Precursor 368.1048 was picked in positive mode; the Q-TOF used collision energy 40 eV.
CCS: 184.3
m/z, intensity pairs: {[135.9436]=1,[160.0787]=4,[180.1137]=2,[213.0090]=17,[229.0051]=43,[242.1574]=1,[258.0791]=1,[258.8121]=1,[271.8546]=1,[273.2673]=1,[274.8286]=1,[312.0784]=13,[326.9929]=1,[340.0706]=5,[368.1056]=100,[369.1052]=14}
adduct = [M+Na]+
neutral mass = 345.1147
precursor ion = C17H19N3NaO3S+
fragments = 312.0784 C14H15N3NaO2S+; 229.0051 C9H6N2NaO2S+; 213.0090 C9H6N2NaOS+
formula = C17H19N3O3S
rdbe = 10
groups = ester; amide; pyridine; pyrrolidine; thiazole
smiles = C(=O)(c1csc(-c2ccccn2)n1)N1CCCC1(C)C(=O)OCC
